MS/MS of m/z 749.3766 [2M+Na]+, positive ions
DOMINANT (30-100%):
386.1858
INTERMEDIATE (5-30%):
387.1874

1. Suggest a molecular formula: C22H25N3O2
2. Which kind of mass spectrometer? Bruker timsTOF Pro 2
3. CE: stepped 20/40/60 eV
4. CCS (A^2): 265.7
